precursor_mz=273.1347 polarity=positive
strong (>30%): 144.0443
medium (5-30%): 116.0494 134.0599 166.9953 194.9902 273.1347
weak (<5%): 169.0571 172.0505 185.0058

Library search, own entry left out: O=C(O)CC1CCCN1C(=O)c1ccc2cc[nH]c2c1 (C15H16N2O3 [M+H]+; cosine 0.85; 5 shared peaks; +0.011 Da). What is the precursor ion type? [M+H]+. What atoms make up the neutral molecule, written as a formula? C14H16N4O2. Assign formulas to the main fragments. 144.0443 C9H6NO+, 134.0599 C8H8NO+, 116.0494 C8H6N+. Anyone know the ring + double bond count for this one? 9. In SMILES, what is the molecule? c1(-n2ccnn2)cccc(C(=O)N2CCC(OC)C2)c1. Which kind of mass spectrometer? Orbitrap ID-X. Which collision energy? NCE 30.
